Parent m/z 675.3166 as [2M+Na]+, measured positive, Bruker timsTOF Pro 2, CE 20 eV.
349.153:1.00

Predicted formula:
C19H22N2O3
Annotate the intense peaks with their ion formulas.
349.153 C19H22N2NaO3+
